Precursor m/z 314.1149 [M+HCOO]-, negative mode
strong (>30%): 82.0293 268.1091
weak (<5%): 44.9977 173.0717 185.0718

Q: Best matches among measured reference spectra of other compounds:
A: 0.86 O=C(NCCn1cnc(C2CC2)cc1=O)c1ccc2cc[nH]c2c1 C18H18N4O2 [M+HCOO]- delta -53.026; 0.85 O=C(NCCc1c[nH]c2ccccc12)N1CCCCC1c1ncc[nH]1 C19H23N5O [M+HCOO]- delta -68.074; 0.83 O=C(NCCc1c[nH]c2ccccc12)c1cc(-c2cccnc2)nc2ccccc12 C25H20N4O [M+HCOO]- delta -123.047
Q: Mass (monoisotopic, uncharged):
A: 269.1164
Q: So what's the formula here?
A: C15H15N3O2
Q: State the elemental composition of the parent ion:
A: C16H16N3O4-
Q: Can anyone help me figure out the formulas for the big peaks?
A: 268.1091 C15H14N3O2-, 82.0293 C4H4NO-
Q: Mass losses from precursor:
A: CH2O2 (formic acid from the adduct) to 268.1091
Q: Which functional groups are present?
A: amide, benzene ring, indole
Q: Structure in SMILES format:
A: Cc1ccc2[nH]c(C(=O)NCc3cc(C)on3)cc2c1
Q: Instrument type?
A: Orbitrap ID-X
Q: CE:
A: NCE 20
